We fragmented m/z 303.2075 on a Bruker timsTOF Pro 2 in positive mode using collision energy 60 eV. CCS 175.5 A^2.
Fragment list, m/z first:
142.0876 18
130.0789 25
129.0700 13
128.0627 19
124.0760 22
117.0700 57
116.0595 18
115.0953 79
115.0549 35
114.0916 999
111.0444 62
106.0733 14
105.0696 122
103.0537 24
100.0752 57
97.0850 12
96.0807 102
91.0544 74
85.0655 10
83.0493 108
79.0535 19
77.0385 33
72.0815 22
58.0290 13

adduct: [M+H]+
neutral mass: 302.1994
precursor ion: C18H27N2O2+
fragments: 117.0700 C9H9+, 115.0549 C9H7+, 114.0916 C6H12NO+, 111.0444 C6H7O2+, 100.0752 C5H10NO+, 96.0807 C6H10N+, 91.0544 C7H7+, 83.0493 C5H7O+
diagnostic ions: 91.0544 = benzyl/tropylium; 77.0385 = phenyl
formula: C18H26N2O2
rdbe: 7
groups: amide, benzene ring
smiles: c1ccc(C2N(C(=O)CCCCC(=O)NC)CC2(C)C)cc1
